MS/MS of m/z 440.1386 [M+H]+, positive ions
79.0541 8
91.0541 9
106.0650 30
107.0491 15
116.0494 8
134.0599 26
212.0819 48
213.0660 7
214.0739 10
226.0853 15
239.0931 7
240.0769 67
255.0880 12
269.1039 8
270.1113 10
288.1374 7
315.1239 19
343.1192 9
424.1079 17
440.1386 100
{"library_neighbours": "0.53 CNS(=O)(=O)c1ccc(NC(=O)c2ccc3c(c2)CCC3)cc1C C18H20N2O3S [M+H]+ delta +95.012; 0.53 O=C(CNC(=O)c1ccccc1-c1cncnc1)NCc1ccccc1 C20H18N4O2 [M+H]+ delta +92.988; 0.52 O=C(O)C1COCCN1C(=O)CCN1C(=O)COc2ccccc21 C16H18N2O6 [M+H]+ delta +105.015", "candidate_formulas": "C21H21N5O4S (-0.2 ppm), C14H18F5N9S (-2.9 ppm), C21H18FN5O5 (+4.8 ppm); 115 CHNOPSFCl formulas within 5 ppm", "formula": "C21H21N5O4S", "diagnostic_ions": "91.0541 = benzyl/tropylium", "smiles": "COc1ccc(-c2cnc3ccc(NCc4ccc(S(N)(=O)=O)cc4)nn23)cc1OC", "name": "IRAK inhibitor 3", "instrument": "Orbitrap ID-X, MSn scans merged into one pseudo-MS2", "collision_energy": "merged NCE 20/40/60"}
